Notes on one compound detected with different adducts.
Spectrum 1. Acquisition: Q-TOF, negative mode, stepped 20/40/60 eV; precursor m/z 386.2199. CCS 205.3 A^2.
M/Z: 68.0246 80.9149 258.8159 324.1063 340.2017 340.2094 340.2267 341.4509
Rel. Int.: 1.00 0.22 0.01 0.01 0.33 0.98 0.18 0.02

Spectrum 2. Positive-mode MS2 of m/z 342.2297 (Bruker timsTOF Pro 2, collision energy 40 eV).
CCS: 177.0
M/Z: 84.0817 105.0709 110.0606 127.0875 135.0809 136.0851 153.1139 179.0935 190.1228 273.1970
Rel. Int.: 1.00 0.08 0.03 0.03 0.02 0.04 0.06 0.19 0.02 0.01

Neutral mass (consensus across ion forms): 341.2217 from 386.2199 as [M+HCOO]-, 341.2224 from 342.2297 as [M+H]+
FORMULA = C19H27N5O
FRAGMENTS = from the [M+HCOO]- precursor, 68.0246 C2H2N3-
SMILES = C1CCC(n2cncn2)CN1C(=O)NCC(C)(C)c1ccc(C)cc1
